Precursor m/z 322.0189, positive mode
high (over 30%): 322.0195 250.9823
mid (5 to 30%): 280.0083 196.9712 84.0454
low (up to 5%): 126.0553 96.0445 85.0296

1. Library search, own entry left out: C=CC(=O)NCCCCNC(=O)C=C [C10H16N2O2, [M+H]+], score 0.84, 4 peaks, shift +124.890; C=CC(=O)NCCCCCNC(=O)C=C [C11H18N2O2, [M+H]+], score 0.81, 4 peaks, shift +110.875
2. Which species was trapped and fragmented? [M+H]+
3. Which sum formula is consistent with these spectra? C13H12BrN3O2
4. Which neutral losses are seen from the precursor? C2H2O (ketene) to 280.0083
5. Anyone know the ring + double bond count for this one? 9
6. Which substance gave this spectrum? 1-{3-[3-(2-bromophenyl)-1,2,4-oxadiazol-5-yl]azetidin-1-yl}ethan-1-one
7. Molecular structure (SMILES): CC(=O)N1CC(c2nc(-c3ccccc3Br)no2)C1
8. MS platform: Bruker timsTOF Pro 2
9. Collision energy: 20 eV
10. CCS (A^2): 168.1
